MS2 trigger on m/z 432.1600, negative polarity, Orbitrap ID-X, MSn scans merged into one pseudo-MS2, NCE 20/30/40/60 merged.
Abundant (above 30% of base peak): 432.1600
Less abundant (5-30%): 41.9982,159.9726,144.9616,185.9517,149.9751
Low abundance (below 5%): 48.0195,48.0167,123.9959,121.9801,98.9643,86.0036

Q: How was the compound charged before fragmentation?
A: [M-H]-
Q: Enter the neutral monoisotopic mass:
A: 433.1688
Q: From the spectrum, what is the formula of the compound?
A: C23H29Cl2N3O
Q: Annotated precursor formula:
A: C23H28Cl2N3O-
Q: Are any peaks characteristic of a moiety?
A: 41.9982 = cyanate
Q: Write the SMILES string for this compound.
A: CCCCN1CCC(N(Cc2ccccc2)C(=O)Nc2ccc(Cl)c(Cl)c2)CC1
Q: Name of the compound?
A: NAcM-OPT
